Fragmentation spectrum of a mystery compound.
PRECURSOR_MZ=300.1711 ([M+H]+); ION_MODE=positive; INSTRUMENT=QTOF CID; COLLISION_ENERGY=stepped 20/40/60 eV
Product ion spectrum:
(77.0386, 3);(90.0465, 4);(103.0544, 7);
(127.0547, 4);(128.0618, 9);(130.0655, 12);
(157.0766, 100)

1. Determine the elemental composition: C17H21N3O2
2. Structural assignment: COC(=O)C1CCCCN1Cc1ccc(-n2cccn2)cc1
3. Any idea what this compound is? methyl 1-{[4-(1H-pyrazol-1-yl)phenyl]methyl}piperidine-2-carboxylate
